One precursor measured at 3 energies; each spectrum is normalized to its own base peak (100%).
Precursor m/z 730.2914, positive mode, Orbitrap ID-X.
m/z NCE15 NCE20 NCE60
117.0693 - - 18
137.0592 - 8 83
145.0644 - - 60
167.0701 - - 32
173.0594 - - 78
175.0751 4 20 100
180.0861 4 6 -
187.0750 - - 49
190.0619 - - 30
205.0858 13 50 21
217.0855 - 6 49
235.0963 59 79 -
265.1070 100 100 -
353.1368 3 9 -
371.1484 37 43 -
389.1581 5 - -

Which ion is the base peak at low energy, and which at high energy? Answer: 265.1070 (C14H17O5+) and 175.0751 (C11H11O2+), respectively.
- By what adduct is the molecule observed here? [M+NH4]+
- Give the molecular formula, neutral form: C33H44O17
- What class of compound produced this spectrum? Lignan glycosides
- What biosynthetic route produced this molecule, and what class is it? Shikimates and Phenylpropanoids > Lignans > Furofuranoid lignans
- Best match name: (+)-Medioresinol Di-O-
- Structure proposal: COc1cc(C2OCC3C(c4cc(OC)c(OC5OC(CO)C(O)C(O)C5O)c(OC)c4)OCC23)ccc1OC1OC(CO)C(O)C(O)C1O
